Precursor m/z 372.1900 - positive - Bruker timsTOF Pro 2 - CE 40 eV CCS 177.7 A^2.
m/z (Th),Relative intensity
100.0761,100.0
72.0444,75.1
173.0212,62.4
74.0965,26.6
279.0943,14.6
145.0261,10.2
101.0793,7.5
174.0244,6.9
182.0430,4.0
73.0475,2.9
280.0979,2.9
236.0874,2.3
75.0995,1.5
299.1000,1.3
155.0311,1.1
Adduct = [M+H]+
Candidate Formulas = C13H22FN9O3 (-0.6 ppm), C14H34N3O2PS2 (-0.8 ppm), C18H24F3N3O2 (+1.8 ppm); 61 CHNOPSFCl formulas within 10 ppm
Formula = C18H24F3N3O2
Precursor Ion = C18H25F3N3O2+
Fragments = 279.0943 C14H13F2N2O2+, 173.0212 C8H4F3O+, 145.0261 C7H4F3+, 100.0761 C5H10NO+, 74.0965 C4H12N+, 72.0444 C3H6NO+
Groups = amide; urea; benzene ring; piperidine; trifluoromethyl
Smiles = CCN(CC)C(=O)NC1CCN(C(=O)c2ccccc2C(F)(F)F)CC1
